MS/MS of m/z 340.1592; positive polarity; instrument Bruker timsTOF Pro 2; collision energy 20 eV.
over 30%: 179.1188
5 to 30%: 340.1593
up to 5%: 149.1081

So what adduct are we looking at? [M+H]+. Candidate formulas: C15H19F2N5O2 (+3.7 ppm), C17H26ClN3S (-4.9 ppm), C15H25N5S2 (-9.5 ppm); 39 CHNOPSFCl formulas within 10 ppm. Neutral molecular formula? C15H19F2N5O2. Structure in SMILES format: COCCn1ncc2c1C(NC(=O)c1ccnn1C(F)F)CCC2. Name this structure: 1-(difluoromethyl)-N-[1-(2-methoxyethyl)-4,5,6,7-tetrahydro-1H-indazol-7-yl]-1H-pyrazole-5-carboxamide.
